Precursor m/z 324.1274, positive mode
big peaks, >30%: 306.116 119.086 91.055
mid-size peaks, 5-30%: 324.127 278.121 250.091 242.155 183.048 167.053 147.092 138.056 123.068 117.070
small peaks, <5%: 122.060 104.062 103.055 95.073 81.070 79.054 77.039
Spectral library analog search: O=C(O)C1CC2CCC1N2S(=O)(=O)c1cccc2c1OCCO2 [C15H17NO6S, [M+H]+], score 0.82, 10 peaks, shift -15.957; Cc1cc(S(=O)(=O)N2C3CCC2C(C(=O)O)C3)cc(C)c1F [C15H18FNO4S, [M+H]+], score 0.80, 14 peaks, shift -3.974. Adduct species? [M+H]+. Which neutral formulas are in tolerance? C17H17N5S (-1.1 ppm), C16H21NO4S (+3.1 ppm), C11H19ClF5N3 (+4.2 ppm), C14H24ClFNO2P (-4.9 ppm), C11H19F2N5O2S (-8.1 ppm); 44 CHNOPSFCl formulas within 10 ppm. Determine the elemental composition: C16H21NO4S. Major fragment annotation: 306.116 C16H20NO3S+, 278.121 C15H20NO2S+, 250.091 C13H16NO2S+, 183.048 C9H11O2S+, 123.068 C7H9NO+, 119.086 C9H11+, 117.070 C9H9+, 91.055 C7H7+. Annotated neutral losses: H2O (water) to 306.116; CH2O2 (formic acid (or H2O + CO)) to 278.121. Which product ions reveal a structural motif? 91.055 = benzyl/tropylium; 77.039 = phenyl. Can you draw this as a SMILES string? CC(C)c1cccc(S(=O)(=O)N2C3CCC2C(C(=O)O)C3)c1. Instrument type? Bruker timsTOF Pro 2. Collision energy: 20/40/60 eV combined. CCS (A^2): 170.8.
